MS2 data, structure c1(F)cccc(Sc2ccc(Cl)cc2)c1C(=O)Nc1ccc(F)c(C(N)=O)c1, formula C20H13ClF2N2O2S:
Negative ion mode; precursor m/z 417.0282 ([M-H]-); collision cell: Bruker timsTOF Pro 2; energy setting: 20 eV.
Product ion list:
strong (>30%): 417.0291 [C20H12ClF2N2O2S-] 179.0261 [C8H4FN2O2-] 236.9959
medium (5-30%): 263.0401 201.0176 [C12H6FS-] 234.9795 [C12H5ClFS-]
CCS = 195.4
